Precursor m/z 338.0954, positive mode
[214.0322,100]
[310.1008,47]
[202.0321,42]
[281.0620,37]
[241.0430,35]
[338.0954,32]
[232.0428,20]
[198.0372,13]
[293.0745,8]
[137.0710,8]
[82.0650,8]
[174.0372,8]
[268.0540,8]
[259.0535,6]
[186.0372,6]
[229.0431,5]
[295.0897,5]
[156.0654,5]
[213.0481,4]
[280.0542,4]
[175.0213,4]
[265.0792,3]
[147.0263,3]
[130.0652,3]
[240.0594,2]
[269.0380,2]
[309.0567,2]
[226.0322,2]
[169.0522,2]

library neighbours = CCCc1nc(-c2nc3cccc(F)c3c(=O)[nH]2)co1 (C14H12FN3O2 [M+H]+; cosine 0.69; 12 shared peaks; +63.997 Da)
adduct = [M+H]+
formula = C18H15N3O2S
precursor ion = C18H16N3O2S+
fragments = 310.1008 C17H16N3OS+, 280.0542 C15H10N3OS+, 268.0540 C14H10N3OS+, 229.0431 C12H9N2OS+, 82.0650 C5H8N+
smiles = CCCc1nc(-c2nc3scc(-c4ccccc4)c3c(=O)[nH]2)co1
instrument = Orbitrap ID-X
collision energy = NCE 45%
